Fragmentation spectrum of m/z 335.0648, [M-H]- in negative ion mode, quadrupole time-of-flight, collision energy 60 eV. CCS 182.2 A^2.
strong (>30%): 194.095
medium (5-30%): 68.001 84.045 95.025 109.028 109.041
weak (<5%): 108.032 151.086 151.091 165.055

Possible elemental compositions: C10H13FN4O8 (+1.0 ppm), C14H16N4O2S2 (+1.8 ppm), C11H15ClF2N6S (-4.4 ppm), C13H20O6S2 (+5.8 ppm); 111 CHNOPSFCl formulas within 10 ppm. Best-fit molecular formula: C14H16N4O2S2. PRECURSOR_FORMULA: C14H15N4O2S2-. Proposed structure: CCC(C(=O)Nc1nc(-c2ccsc2)ns1)N1CCCC1=O.
